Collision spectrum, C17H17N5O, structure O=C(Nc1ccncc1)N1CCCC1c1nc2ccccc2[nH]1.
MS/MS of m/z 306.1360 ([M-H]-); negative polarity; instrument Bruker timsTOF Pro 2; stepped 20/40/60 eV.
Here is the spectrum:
117.047|28 C7H5N2-;131.061|3 C8H7N2-;142.041|12 C8H4N3-;158.073|13 C9H8N3-;186.104|100 C11H12N3-
CCS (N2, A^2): 173.9
